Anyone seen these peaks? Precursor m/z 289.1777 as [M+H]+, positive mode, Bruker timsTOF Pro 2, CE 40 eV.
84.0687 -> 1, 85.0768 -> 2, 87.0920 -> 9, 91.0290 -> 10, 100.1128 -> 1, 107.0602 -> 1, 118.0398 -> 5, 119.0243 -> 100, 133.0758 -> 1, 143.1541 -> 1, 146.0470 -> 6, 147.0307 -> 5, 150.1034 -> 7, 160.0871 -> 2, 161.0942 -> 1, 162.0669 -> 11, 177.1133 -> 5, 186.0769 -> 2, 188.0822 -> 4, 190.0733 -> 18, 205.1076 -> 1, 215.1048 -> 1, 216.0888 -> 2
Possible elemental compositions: C16H23F3O (+1.1 ppm), C14H20N6O (+2.0 ppm), C11H21FN6O2 (-2.0 ppm), C13H24F4O2 (-2.8 ppm); 15 CHNOPSFCl formulas within 10 ppm
Best-fit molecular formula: C14H20N6O
Note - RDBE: 8
Detected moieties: amide; tertiary amine; pyridine; piperazine
Connectivity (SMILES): CCC(C)N1CCN(C(=O)c2ccc3[nH]nnc3n2)CC1
